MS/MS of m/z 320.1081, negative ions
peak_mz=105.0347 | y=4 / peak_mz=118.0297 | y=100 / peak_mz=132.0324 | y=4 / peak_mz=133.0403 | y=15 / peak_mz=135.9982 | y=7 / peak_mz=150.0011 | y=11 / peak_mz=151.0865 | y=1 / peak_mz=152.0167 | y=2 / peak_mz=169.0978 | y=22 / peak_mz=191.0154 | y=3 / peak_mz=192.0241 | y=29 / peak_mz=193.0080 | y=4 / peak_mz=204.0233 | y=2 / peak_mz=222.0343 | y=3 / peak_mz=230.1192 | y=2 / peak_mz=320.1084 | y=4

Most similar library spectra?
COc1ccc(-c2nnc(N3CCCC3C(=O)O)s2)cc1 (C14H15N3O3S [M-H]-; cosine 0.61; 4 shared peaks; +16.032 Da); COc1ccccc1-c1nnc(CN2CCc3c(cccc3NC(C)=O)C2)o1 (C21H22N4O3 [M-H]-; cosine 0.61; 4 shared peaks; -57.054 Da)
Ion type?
[M-H]-
Top-ranked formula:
C15H19N3O3S
Which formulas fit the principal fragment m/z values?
192.0241 C8H6N3OS-; 135.9982 C5H2N3S-
Title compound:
4-(2-{[5-(4-hydroxyphenyl)-1,3,4-thiadiazol-2-yl]amino}ethyl)oxan-4-ol
Elucidated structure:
C1(O)(CCNc2nnc(-c3ccc(O)cc3)s2)CCOCC1
Which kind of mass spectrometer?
Bruker timsTOF Pro 2
Energy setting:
40 eV
CCS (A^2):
182.0
